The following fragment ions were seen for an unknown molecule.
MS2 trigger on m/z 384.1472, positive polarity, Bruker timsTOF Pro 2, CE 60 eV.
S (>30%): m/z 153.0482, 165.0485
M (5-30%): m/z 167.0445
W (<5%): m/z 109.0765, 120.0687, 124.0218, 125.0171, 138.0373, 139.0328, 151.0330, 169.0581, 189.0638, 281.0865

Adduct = [M+H]+
Formula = C17H20F3N5S
Smiles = Cc1cn2c(CNCC3CCc4nc(C(F)(F)F)cn4C3)c(C)nc2s1
